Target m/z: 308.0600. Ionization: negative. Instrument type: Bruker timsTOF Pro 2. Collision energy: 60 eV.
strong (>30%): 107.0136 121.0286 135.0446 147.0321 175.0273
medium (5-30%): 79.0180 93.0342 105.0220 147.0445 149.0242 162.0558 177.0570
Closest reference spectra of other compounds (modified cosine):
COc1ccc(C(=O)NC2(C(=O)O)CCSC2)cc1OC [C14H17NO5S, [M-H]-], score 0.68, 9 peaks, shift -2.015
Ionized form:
[M-H]-
What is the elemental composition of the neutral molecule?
C14H15NO5S
Precursor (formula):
C14H14NO5S-
Write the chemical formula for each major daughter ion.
175.0273 C9H5NO3-, 149.0242 C8H5O3-, 135.0446 C8H7O2-, 121.0286 C7H5O2-, 107.0136 C6H3O2-
Inferred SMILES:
O=C(NC1(C(=O)O)CCSC1)c1ccc2c(c1)OCCO2
Name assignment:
3-(2,3-dihydro-1,4-benzodioxine-6-amido)thiolane-3-carboxylic acid
